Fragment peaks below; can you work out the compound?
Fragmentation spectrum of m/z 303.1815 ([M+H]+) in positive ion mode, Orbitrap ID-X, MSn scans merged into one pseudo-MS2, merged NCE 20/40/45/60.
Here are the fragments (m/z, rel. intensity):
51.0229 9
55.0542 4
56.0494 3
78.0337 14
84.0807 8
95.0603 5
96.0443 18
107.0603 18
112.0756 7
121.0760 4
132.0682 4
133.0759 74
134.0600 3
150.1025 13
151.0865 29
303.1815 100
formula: C16H22N4O2
smiles: c1cccc(N2CC(NC(=O)C3CCN(C(C)=O)CC3)C2)n1
